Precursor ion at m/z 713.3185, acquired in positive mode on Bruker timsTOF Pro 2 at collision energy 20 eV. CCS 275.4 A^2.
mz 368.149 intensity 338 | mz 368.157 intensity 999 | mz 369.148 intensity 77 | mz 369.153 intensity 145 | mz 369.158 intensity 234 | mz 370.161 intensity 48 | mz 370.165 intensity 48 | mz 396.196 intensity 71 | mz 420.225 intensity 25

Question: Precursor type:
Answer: [2M+Na]+
Question: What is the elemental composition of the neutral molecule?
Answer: C19H21F2N3O
